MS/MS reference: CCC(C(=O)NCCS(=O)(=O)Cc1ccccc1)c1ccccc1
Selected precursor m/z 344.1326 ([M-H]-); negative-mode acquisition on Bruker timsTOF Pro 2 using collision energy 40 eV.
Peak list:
63.9638 : 999 "O2S-"
77.9784 : 168 "CH2O2S-"
155.0177 : 175 "C7H7O2S-"
